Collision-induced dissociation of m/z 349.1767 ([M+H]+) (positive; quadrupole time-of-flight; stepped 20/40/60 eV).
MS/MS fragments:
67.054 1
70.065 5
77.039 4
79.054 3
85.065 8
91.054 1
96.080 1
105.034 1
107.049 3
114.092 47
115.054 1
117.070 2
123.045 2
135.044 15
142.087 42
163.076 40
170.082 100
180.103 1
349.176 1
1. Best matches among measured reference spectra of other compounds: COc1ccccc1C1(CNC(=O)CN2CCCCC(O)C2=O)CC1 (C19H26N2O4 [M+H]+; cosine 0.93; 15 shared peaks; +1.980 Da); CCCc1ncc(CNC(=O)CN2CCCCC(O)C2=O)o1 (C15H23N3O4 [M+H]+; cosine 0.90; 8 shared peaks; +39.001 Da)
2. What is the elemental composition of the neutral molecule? C18H24N2O5
3. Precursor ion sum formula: C18H25N2O5+
4. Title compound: N-[(3,4-dihydro-2H-1,5-benzodioxepin-6-yl)methyl]-2-(3-hydroxy-2-oxoazepan-1-yl)acetamide
5. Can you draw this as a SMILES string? O=C(CN1CCCCC(O)C1=O)NCc1cccc2c1OCCCO2
